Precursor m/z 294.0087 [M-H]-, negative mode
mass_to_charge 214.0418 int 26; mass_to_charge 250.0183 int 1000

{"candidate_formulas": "C7H12F3NO4S2 (0.0 ppm), C9H10FNO7S (-0.8 ppm), C14H11Cl2NO2 (-2.4 ppm), C5H13Cl2FN5O2P (-2.8 ppm), C13H2F5N3 (-3.1 ppm); 29 CHNOPSFCl formulas within 5 ppm", "formula": "C14H11Cl2NO2", "groups": "carboxylic acid; aniline nitrogen; benzene ring; aryl chloride", "name": "diclofenac", "smiles": "O=C(O)Cc1ccccc1Nc1c(Cl)cccc1Cl", "instrument": "Orbitrap ID-X", "collision_energy": "NCE 20"}
